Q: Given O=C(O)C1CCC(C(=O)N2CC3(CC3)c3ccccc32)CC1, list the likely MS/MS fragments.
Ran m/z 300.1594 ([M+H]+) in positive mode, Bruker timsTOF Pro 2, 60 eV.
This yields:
[77.0389]=0.115 [C6H5+]
[79.0542]=0.460 [C6H7+]
[81.0700]=1.000 [C6H9+]
[91.0542]=0.110 [C7H7+]
[117.0577]=0.242 [C8H7N+]
[118.0651]=0.180 [C8H8N+]
[130.0657]=0.182 [C9H8N+]
[131.0730]=0.138 [C9H9N+]
